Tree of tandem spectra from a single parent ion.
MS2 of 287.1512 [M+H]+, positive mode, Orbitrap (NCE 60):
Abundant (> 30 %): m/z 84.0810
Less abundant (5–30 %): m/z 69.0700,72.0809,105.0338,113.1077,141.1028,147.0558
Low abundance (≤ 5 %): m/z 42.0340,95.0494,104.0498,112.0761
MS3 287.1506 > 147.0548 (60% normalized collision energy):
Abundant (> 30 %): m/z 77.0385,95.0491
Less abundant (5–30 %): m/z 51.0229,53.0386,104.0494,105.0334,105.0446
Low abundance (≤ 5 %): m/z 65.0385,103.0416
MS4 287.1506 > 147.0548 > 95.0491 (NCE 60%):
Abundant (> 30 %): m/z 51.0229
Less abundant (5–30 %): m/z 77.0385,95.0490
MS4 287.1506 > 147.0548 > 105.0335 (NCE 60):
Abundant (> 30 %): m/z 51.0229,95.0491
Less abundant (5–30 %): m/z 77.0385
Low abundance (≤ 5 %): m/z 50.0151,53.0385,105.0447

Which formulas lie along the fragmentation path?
C15H19N4O2+ -(C7H12N2O)-> C8H7N2O+ -(C2N2)-> C6H7O+
C15H19N4O2+ -(C7H12N2O)-> C8H7N2O+ -(CH2N2)-> C7H5O+
What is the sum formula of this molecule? C15H18N4O2. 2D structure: CC1(C)CNC(=O)C1NCc1nnc(-c2ccccc2)o1.
